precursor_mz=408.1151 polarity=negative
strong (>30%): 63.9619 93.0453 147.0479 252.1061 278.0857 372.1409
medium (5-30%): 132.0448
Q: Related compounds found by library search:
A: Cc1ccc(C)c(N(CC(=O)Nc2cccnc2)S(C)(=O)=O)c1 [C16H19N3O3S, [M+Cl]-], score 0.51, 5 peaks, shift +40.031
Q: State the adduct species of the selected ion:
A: [M+Cl]-
Q: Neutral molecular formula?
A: C19H23N3O3S
Q: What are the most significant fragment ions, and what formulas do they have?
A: 278.0857 C14H16NO3S-, 252.1061 C13H18NO2S-, 147.0479 C6H11O2S-, 132.0448 C8H6NO-, 93.0453 C5H5N2-, 63.9619 O2S-
Q: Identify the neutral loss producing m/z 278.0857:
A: C5H7ClN2
Q: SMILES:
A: O=C(Nc1cccnc1)Nc1cccc(CS(=O)(=O)C2CCCCC2)c1
Q: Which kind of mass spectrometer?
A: Orbitrap ID-X
Q: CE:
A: merged NCE 20/30/60
